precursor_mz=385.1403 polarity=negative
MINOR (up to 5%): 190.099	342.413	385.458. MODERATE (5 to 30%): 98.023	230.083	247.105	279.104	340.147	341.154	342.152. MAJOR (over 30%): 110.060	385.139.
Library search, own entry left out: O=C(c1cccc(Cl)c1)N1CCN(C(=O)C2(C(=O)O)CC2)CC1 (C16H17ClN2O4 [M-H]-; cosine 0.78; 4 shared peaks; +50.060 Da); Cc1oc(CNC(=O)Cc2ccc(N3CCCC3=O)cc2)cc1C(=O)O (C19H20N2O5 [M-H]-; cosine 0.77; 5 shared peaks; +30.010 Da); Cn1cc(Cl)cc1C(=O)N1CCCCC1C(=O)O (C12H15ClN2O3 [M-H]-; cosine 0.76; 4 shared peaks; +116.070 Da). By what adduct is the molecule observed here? [M-H]-. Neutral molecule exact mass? 386.1478. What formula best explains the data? C20H22N2O6. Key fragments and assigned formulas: 341.154 C19H21N2O4-; 340.147 C19H20N2O4-; 230.083 C13H12NO3-; 110.060 C6H8NO-. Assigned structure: COc1ccc(CN2CC(C(=O)NCc3cc(C(=O)O)c(C)o3)CC2=O)cc1. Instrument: Bruker timsTOF Pro 2. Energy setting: 20 eV. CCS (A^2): 198.5.
